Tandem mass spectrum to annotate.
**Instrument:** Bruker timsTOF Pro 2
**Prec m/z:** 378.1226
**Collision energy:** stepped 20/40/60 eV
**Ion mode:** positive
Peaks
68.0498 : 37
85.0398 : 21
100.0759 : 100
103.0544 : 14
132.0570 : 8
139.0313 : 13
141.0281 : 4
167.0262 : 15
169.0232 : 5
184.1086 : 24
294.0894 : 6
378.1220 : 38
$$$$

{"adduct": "[M+H]+", "formula": "C18H20ClN3O4", "smiles": "O(C)C1CC(c2nnc(C)o2)N(C(=O)C2COc3ccc(Cl)cc3C2)C1"}
